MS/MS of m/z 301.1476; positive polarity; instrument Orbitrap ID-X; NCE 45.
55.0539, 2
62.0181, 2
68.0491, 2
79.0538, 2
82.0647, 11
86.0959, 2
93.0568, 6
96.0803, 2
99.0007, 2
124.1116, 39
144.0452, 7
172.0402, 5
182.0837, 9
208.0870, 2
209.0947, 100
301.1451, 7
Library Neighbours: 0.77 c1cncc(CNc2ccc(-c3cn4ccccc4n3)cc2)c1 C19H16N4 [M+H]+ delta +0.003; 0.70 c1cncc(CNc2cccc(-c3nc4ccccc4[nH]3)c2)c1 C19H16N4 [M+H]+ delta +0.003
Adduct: [M+H]+
Neutral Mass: 300.1409
Formula: C16H20N4S
Fragments: 124.1116 C8H14N+; 93.0568 C6H7N+; 82.0647 C5H8N+
Smiles: CC1CC(Nc2nc(-c3ccccc3)ns2)CN1C1CC1
